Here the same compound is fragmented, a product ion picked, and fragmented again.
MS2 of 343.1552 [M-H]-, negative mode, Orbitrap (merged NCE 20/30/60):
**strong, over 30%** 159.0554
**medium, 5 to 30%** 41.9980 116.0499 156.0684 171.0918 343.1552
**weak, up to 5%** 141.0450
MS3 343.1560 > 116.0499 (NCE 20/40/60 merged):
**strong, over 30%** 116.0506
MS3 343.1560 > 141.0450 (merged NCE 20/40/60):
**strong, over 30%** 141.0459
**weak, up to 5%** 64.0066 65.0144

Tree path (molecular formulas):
C21H19N4O- -(C13H13N3O)-> C8H6N-
C21H19N4O- -(C12H14N2O)-> C9H5N2-
Q: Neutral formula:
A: C21H20N4O
Q: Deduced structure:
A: C(Cc1ccc(-c2ccnn2C)cc1)NC(=O)c1cc2ccccc2[nH]1
